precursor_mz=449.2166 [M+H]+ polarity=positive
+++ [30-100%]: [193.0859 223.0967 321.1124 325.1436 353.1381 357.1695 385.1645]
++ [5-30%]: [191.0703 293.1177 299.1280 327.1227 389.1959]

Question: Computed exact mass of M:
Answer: 448.2097
Question: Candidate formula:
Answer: C24H32O8
Question: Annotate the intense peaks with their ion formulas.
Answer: 389.1959 C22H29O6+, 385.1645 C22H25O6+, 357.1695 C21H25O5+, 353.1381 C21H21O5+, 325.1436 C20H21O4+, 223.0967 C12H15O4+, 193.0859 C11H13O3+, 191.0703 C11H11O3+
Question: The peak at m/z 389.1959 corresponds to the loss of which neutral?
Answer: C2H4O2
Question: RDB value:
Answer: 9
Question: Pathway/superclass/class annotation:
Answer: Shikimates and Phenylpropanoids / Lignans
Question: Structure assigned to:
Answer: Isoasatone A
Question: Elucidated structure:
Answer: C=CCC12C=C(OC)C(=O)C(OC)(OC)C1C1C(C=CC)=CC2(OC)C(=O)C1(OC)OC
Question: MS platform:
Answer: Orbitrap ID-X
Question: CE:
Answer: 15% (normalized)
